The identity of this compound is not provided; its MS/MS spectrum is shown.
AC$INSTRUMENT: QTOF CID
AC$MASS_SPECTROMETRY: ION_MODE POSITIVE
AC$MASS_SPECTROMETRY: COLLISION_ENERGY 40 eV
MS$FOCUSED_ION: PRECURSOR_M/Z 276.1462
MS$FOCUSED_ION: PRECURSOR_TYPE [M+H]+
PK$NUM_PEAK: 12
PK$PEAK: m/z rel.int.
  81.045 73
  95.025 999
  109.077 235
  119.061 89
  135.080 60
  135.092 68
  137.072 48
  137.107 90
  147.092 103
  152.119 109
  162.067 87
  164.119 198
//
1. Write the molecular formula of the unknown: C13H17N5O2
2. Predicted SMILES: CCn1cc(C2OCCC2NC(=O)c2cc[nH]n2)cn1
